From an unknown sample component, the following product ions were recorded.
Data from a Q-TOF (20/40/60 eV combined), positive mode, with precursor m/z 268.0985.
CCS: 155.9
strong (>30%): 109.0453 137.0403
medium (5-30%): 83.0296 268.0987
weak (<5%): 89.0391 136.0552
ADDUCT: [M+H]+
NEUTRAL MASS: 267.0907
FORMULA: C13H14FNO4
SMILES: Cc1c(F)cccc1C(=O)NC1(C(=O)O)CCOC1
NAME: 3-(3-fluoro-2-methylbenzamido)oxolane-3-carboxylic acid
